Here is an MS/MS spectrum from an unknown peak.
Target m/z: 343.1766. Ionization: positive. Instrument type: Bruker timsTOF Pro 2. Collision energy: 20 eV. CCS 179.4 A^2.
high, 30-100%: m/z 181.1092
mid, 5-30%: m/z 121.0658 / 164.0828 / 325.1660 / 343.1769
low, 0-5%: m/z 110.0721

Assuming [M+H]+, subtracting the adduct gives 343.1766 - 1.0073 = 342.1693 Da for the neutral.
Candidates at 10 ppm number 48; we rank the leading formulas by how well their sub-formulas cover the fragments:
C18H22N4O3 +0.4 ppm, 100%
C18H30O2S2 +1.8 ppm, 100%
C17H26O7 +4.3 ppm, 100%
Coverage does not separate C18H22N4O3 from C17H26O7; the formula is C18H22N4O3 (+0.4 ppm, RDBE 10).
What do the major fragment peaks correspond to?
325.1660 C18H21N4O2+, loss of water (H2O)
181.1092 C8H13N4O+, loss of C10H10O2
164.0828 C8H10N3O+, loss of C10H13NO2
121.0658 C8H9O+, loss of C10H14N4O2; methoxybenzyl
110.0721 C5H8N3+, loss of C13H15NO3
Proposed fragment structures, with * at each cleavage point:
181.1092 *NC1CCN(c2cnn(C)c2)C1=O
164.0828 *C1CCN(c2cnn(C)c2)C1=O
121.0658 *Cc1ccc(OC)cc1
110.0721 *CN(*)c1cnn(C)c1
Taken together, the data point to COc1ccc(CCC(=O)NC2CCN(c3cnn(C)c3)C2=O)cc1 (C18H22N4O3).
